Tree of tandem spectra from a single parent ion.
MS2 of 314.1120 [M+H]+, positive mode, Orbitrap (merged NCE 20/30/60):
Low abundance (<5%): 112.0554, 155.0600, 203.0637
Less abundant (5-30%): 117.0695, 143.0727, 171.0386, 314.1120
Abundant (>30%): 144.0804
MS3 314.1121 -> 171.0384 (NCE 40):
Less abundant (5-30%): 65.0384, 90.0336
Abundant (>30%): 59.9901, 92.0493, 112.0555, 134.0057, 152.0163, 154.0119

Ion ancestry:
C17H17FN3S+ -(C10H9N)-> C7H8FN2S+
{"formula": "C17H16FN3S", "smiles": "Fc1ccccc1NC(=S)NCCc1c[nH]c2ccccc12"}
